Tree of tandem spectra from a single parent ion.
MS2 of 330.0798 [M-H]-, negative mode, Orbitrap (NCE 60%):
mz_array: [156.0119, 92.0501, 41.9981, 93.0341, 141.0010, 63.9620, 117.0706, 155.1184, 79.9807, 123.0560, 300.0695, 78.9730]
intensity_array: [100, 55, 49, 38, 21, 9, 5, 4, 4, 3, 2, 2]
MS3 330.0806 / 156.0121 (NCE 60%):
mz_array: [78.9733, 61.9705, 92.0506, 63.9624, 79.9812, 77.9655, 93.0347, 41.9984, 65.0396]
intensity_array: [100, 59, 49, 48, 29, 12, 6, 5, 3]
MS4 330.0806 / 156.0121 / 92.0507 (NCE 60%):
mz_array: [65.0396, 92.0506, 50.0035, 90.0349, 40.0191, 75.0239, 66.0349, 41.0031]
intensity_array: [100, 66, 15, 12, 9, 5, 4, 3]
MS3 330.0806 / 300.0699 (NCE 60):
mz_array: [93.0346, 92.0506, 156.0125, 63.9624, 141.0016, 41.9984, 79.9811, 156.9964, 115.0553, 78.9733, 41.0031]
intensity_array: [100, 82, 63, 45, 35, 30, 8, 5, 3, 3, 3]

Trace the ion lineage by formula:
C17H16NO4S-, minus C11H10O2 gives C6H6NO2S-
C17H16NO4S-, minus CH2O gives C16H14NO3S-
- Based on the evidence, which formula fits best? C17H17NO4S
- SMILES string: O=C(CC1OCCc2ccccc21)NS(=O)(=O)c1ccccc1
